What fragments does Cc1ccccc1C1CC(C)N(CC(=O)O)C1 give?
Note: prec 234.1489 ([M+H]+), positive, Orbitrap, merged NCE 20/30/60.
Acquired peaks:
(234.1488, 100%) (102.0548, 81%) (56.0493, 74%) (159.1168, 21%) (105.0696, 19%) (188.1434, 13%) (129.0696, 7%) (117.0697, 6%) (91.0539, 6%) (146.0964, 5%) (119.0853, 5%) (131.0854, 4%) (131.0728, 3%) (192.1019, 3%) (144.0932, 3%) (74.0599, 3%) (188.1069, 3%) (42.0337, 3%) (88.0392, 3%) (216.1018, 2%)
